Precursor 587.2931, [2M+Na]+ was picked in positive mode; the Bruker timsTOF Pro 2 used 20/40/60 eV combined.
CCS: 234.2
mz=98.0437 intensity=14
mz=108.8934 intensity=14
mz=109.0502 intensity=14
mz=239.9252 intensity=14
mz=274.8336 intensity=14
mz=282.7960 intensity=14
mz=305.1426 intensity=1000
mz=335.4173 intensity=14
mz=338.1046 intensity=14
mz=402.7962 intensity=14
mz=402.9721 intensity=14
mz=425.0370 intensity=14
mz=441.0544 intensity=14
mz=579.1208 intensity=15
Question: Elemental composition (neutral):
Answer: C13H22N4OS
Question: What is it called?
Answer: 2-[3-(1-ethyl-1H-pyrazol-4-yl)thiomorpholin-4-yl]-N,N-dimethylacetamide
Question: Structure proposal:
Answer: CCn1cc(C2CSCCN2CC(=O)N(C)C)cn1
